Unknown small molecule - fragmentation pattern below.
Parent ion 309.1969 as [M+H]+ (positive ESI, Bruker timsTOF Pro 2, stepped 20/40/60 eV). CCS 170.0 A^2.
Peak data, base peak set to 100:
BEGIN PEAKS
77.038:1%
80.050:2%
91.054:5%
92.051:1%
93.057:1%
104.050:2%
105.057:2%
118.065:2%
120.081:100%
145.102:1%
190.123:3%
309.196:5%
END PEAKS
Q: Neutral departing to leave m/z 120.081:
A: C12H15NO
Q: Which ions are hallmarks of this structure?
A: 91.054 = benzyl/tropylium
Q: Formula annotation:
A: C20H24N2O
Q: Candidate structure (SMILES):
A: CC(CNC(=O)C1(Cc2ccccc2)CCC1)c1ccncc1
Q: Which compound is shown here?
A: 1-benzyl-N-[2-(pyridin-4-yl)propyl]cyclobutane-1-carboxamide
